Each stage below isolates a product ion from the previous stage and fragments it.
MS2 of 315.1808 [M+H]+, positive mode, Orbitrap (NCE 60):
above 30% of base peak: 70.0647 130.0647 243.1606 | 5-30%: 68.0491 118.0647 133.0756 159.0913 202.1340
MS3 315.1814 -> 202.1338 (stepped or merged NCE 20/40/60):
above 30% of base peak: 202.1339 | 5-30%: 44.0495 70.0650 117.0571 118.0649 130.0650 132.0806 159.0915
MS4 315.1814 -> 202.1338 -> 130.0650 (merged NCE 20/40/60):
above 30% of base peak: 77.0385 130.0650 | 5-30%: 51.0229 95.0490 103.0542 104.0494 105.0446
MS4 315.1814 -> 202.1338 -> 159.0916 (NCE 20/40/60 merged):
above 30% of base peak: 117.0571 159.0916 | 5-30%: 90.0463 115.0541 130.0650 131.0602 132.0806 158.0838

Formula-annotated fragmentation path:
C17H23N4O2+ -(C5H7NO2)-> C12H16N3+ -(C2H5N)-> C10H11N2+
Formula: C17H22N4O2
Smiles: CCOC(=O)N1CCN(c2cc(C)nn2-c2ccccc2)CC1
